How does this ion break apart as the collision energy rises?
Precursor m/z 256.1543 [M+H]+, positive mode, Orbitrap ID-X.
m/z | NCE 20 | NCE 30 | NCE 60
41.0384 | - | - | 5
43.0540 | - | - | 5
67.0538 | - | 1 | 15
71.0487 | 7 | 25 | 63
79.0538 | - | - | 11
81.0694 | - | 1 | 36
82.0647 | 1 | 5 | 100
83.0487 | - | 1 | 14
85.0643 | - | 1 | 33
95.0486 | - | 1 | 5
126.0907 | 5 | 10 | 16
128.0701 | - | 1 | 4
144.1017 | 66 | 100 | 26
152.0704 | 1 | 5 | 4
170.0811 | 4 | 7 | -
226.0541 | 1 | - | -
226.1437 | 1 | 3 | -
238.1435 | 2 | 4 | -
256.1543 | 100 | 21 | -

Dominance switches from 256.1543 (C13H22NO4+) to 82.0647 (C5H8N+) across the collision energy range.
Q: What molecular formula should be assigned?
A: C13H21NO4
Q: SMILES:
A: O=C(O)CC1CCN(C(=O)CC2CCCO2)CC1
Q: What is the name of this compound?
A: 2-{1-[2-(oxolan-2-yl)acetyl]piperidin-4-yl}acetic acid
